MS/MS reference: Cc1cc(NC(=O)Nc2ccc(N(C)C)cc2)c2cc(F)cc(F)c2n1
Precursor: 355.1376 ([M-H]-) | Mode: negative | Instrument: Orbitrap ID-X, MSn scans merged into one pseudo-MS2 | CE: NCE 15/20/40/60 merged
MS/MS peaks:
strong (>30%): 193.0579 [C10H7F2N2-]
medium (5-30%): 153.0268 173.0519 [C10H6FN2-]
weak (<5%): 355.1366 [C19H17F2N4O-]
